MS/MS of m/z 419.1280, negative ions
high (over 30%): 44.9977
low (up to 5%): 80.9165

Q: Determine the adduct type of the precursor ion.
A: [M+HCOO]-
Q: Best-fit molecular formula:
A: C19H22N2O4S
Q: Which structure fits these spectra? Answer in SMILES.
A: CCS(=O)(=O)C1CCN(C(=O)c2cnccc2Oc2ccccc2)CC1
Q: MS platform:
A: Orbitrap ID-X
Q: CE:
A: stepped or merged NCE 15/20/60
